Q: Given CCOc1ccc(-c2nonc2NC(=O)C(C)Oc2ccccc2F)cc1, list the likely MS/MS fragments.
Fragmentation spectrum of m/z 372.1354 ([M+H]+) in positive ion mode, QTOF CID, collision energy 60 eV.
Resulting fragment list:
172.0510:18 145.0402:23 133.0654:26 121.0287:45 119.0369:100 105.0702:34 95.0293:18 91.0542:20
CCS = 185.1
